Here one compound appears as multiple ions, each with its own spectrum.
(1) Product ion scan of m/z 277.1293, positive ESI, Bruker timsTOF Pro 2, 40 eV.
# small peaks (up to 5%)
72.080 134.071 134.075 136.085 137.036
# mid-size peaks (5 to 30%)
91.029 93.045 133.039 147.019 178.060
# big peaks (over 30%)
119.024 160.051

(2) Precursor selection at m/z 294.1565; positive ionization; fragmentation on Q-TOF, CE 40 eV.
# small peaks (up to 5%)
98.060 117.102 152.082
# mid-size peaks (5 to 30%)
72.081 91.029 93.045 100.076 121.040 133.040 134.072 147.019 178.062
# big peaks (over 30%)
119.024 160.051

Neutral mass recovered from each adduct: 293.1486 from 277.1293 as [M+H-NH3]+; 293.1492 from 294.1565 as [M+H]+.
{"formula": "C13H19N5O3", "fragments": "from the [M+H-NH3]+ precursor, 178.060 C8H8N3O2+, 160.051 C8H6N3O+, 147.019 C7H3N2O2+, 119.024 C6H3N2O+, 93.045 C5H5N2+", "smiles": "c1(C(=O)NC)cccc(NC(=O)NCC(C)(C)C(N)=O)n1", "name": "6-{[(2-carbamoyl-2,2-dimethylethyl)carbamoyl]amino}-N-methylpyridine-2-carboxamide"}
